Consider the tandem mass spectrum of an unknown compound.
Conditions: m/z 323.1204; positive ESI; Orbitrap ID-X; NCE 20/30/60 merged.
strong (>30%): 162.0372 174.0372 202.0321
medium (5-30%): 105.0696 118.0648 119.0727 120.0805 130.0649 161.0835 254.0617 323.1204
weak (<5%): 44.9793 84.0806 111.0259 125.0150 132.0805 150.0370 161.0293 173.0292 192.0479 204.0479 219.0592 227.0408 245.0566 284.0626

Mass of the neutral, [M+H]+ basis: 323.1204 - 1.0073 = 322.1131 Da
Elemental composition C19H18N2OS (-2.7 ppm, RDBE 12), picked from 32 formulas within 5 ppm.
My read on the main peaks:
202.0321 C11H8NOS+, loss of C8H11N
174.0372 C10H8NS+, loss of C9H11NO
162.0372 C9H8NS+, loss of C10H11NO
120.0805 C8H10N+, loss of C11H9NOS
118.0648 C8H8N+, loss of C11H11NOS
Explained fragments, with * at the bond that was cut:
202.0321 *C(=O)CSc1cn(C)c2ccccc12
174.0372 *CSc1cn(C)c2ccccc12
162.0372 *Sc1cn(C)c2ccccc12
120.0805 *N1CCc2ccccc21
Our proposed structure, C1Cc2ccccc2N1C(=O)CSc1cn(C)c2ccccc12, matches the formula C19H18N2OS.
